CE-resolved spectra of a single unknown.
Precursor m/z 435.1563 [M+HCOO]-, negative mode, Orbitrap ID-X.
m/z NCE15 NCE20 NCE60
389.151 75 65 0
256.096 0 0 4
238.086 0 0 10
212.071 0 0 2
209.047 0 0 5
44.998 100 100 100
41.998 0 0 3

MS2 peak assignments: 389.151 C23H21N2O4-; 238.086 C15H12NO2-. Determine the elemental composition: C23H22N2O4. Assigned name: 10-ETHYL-N-[1-(2-FURYL)-2-PROPANYL]-11-OXO-10,11-DIHYDRODIBENZO[B,F][1,4]OXAZEPINE-8-CARBOXAMIDE. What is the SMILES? c1cc2c(cc1C(=O)NC(C)Cc1ccco1)N(CC)C(=O)c1ccccc1O2.
